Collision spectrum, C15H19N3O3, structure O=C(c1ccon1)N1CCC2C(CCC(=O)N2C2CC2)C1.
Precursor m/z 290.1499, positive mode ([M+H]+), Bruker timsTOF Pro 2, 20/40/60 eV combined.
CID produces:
abundant, >30%: 96.0082 [C4H2NO2+],152.1074 [C9H14NO+],290.1506 [C15H20N3O3+]
less abundant, 5-30%: 82.0653 [C5H8N+],110.0604 [C6H8NO+],124.1118 [C8H14N+],191.0819 [C10H11N2O2+]
low abundance, <5%: 77.0389 [C6H5+],91.0548 [C7H7+],93.0702 [C7H9+],94.0651 [C6H8N+],96.0808 [C6H10N+],98.0968 [C6H12N+],178.1232 [C11H16NO+],233.0922 [C12H13N2O3+],262.1570 [C14H20N3O2+]
Ion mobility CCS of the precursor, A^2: 163.7
